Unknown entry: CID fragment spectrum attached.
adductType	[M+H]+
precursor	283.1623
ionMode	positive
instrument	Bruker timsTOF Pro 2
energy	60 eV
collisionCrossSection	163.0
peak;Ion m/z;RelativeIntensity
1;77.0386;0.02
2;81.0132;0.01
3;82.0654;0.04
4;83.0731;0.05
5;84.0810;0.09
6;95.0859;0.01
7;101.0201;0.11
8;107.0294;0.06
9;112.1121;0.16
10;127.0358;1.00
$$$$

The [M+H]+ assignment implies a neutral mass of 283.1623 - 1.0073 = 282.1550 Da.
Entry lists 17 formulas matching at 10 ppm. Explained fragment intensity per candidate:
C10H18N8O2 -0.9 ppm, 95%
C15H20F2N2O +2.3 ppm, 100%
C10H23FN4O2S +8.7 ppm, 94%
Note: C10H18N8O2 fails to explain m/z 107.0294, but C15H20F2N2O accounts for it as C7H4F+.
Formula C15H20F2N2O matches the most product ion signal (+2.3 ppm, 6 rings plus double bonds).
How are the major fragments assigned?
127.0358 C7H5F2+, loss of C8H16N2O
112.1121 C7H14N+, loss of C8H7F2NO
107.0294 C7H4F+, loss of C8H17FN2O
84.0810 C5H10N+, loss of C10H11F2NO; tetrahydropyridinium (piperidine type)
83.0731 C5H9N+, loss of C10H12F2NO
Fragment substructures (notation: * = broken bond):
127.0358 *Cc1ccc(F)c(F)c1
83.0731 *C1CCCN(*)C1
This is 1-[3-(1-aminoethyl)piperidin-1-yl]-2-(3,4-difluorophenyl)ethan-1-one (C15H20F2N2O): CC(N)C1CCCN(C(=O)Cc2ccc(F)c(F)c2)C1
